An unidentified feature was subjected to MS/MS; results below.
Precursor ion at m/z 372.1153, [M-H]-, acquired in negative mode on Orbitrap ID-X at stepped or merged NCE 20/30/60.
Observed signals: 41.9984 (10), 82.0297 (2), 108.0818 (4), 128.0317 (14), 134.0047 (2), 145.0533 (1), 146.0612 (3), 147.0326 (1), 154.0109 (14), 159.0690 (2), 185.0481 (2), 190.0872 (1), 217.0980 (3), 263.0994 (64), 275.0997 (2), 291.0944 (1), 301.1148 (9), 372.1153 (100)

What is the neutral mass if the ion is [M-H]-? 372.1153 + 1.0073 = 373.1226 Da.
50 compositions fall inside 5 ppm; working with C19H17F2N3O3 (-3.3 ppm; RDBE 12).
Diagnostic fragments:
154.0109 C7H2F2NO-, loss of C12H14N2O2
128.0317 C6H4F2N-, loss of C13H12N2O3
108.0818 C7H10N-, loss of C12H6F2N2O3
41.9984 CNO-, loss of C18H16F2N2O2; cyanate
Which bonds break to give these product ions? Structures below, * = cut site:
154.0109 *C(=O)Nc1ccc(F)c(F)c1
128.0317 *Nc1ccc(F)c(F)c1
108.0818 *c1c(C)c(*)n(C)c1C
The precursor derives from GLP-26 (C19H17F2N3O3), SMILES C#CCNC(=O)C(=O)c1c(C)c(C(=O)Nc2ccc(F)c(F)c2)n(C)c1C.
